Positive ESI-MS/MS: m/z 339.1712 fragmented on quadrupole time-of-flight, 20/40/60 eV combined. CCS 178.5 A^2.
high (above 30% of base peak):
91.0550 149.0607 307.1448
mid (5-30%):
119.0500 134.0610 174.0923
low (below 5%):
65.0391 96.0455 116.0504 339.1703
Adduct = [M+H]+
Formula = C20H22N2O3
Smiles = c1cccc(C(=O)NC2CC(=O)N(Cc3ccccc3)C2)c1COC
